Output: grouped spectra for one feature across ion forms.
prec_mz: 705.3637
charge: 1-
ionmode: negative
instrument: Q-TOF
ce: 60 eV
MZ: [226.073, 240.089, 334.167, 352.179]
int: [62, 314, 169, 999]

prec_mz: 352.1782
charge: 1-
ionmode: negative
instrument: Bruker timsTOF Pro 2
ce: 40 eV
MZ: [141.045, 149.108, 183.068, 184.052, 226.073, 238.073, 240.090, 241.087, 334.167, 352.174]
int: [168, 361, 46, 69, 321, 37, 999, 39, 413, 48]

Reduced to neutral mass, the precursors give 353.1855 from 705.3637 as [2M-H]-; 353.1855 from 352.1782 as [M-H]-.
1. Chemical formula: C19H23N5O2
2. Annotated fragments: from the [2M-H]- precursor, 352.179 C19H22N5O2-, 334.167 C19H20N5O-, 240.089 C12H10N5O-, 226.073 C11H8N5O-
3. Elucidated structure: O=c1[nH]c(NCC(O)C2CCCCC2)nc2c1cnn2-c1ccccc1
